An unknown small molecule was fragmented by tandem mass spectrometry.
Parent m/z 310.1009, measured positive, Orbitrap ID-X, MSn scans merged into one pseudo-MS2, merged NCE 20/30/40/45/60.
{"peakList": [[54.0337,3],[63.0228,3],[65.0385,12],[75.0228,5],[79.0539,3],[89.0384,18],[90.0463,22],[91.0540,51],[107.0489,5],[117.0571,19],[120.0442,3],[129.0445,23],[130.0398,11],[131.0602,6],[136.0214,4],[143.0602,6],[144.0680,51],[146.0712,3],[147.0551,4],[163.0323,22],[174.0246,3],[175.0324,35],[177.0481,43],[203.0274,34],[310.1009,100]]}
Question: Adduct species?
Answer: [M+H]+
Question: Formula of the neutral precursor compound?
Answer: C17H15N3OS
Question: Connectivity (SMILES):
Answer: n1cnc2ccccc2c1SCC(=O)NCc1ccccc1
